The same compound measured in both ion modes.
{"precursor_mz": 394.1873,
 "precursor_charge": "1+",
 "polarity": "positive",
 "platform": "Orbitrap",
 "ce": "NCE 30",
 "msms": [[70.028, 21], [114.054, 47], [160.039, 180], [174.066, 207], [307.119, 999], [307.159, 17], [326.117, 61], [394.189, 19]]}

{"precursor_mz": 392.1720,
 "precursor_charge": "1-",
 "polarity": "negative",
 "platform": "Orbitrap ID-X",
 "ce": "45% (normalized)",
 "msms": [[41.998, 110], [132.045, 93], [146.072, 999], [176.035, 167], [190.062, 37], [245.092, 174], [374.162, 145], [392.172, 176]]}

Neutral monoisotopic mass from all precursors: 393.1800 from 394.1873 as [M+H]+; 393.1793 from 392.1720 as [M-H]-.
Formula: C21H23N5O3
Fragments: from the [M-H]- precursor, 374.162 C21H20N5O2-, 245.092 C13H13N2O3-, 146.072 C8H8N3-, 132.045 C8H6NO-, 41.998 CNO-
Smiles: Cc1c(NC(=O)c2cnc3c(c2)c(C)nn3C)cccc1C(=O)N1CCOCC1
